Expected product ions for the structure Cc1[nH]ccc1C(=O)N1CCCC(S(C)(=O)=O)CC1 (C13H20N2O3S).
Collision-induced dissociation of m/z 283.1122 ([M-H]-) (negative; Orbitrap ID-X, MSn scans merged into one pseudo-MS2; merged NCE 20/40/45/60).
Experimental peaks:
M/Z | intensity
:--- | :---
63.9620 | 40
78.9854 | 82
80.0504 | 15
203.1189 | 33
283.1123 | 100
